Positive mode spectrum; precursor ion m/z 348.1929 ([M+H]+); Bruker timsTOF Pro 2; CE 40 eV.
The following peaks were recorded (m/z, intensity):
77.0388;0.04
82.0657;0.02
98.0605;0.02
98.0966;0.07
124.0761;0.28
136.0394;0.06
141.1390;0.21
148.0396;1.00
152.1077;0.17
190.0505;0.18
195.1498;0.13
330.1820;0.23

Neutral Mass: 347.1845
Precursor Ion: C18H26N3O4+
Fragments: 330.1820 C18H24N3O3+; 190.0505 C10H8NO3+; 148.0396 C8H6NO2+; 141.1390 C8H17N2+; 124.0761 C7H10NO+
Neutral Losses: H2O (water) to 330.1820
Diagnostic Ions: 77.0388 = phenyl
Formula: C18H25N3O4
Rdbe: 8
Groups: amide; alcohol; tertiary amine; benzene ring; piperazine
Smiles: CC(C)(O)CN1CCN(C(=O)CCn2c(=O)oc3ccccc32)CC1
